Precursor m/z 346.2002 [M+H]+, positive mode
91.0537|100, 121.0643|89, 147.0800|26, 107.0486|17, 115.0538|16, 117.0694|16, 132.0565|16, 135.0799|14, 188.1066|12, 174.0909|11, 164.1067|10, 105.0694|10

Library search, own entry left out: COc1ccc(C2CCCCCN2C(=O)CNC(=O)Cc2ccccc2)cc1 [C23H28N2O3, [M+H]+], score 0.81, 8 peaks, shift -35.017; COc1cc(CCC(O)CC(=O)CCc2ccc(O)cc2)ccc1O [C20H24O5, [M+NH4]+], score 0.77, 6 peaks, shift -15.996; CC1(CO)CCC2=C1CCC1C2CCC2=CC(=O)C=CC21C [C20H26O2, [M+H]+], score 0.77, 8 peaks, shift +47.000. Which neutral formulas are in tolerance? C20H27NO4 (-3.1 ppm), C11H29FN5O4P (-3.5 ppm), C16H23N7O2 (+4.6 ppm); 14 CHNOPSFCl formulas within 5 ppm. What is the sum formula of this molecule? C20H27NO4. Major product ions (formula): 147.0800 C10H11O+, 135.0799 C9H11O+, 132.0565 C9H8O+, 121.0643 C8H9O+, 117.0694 C9H9+, 115.0538 C9H7+, 107.0486 C7H7O+, 91.0537 C7H7+. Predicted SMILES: COc1ccc(C(O)C(C)NC(C)C(O)c2ccc(OC)cc2)cc1. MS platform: Orbitrap ID-X. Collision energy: 60% (normalized).
